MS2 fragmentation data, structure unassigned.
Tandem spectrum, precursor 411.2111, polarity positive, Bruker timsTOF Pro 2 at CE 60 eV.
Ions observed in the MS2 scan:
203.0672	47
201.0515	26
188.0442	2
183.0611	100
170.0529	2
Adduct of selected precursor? [M+H]+. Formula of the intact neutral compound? C22H24F2N6. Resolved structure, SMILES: Fc1ccc(C(c2ccc(F)cc2)N2CCN(Cc3nnnn3C3CC3)CC2)cc1.
